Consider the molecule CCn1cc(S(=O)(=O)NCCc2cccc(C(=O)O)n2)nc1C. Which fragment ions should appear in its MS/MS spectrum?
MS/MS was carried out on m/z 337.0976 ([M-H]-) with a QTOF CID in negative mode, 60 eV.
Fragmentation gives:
77.9647	13	NO2S-
81.0448	5	C4H5N2-
90.0340	4	C6H4N-
92.0498	100	C6H6N-
95.0238	5
96.0555	3
160.0184	12	C4H6N3O2S-
Ion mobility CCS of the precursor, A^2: 188.7
